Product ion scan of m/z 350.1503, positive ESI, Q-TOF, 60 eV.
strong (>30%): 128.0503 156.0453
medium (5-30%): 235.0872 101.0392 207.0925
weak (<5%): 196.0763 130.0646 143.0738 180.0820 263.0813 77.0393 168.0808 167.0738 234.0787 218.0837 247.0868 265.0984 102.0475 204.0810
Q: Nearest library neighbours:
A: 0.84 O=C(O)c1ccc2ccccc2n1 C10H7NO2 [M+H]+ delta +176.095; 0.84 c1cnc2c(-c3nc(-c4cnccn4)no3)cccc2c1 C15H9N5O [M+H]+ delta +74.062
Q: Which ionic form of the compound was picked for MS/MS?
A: [M+H]+
Q: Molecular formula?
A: C20H19N3O3
Q: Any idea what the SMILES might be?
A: CCNC(=O)COc1cccc(NC(=O)c2ccc3ncccc3c2)c1
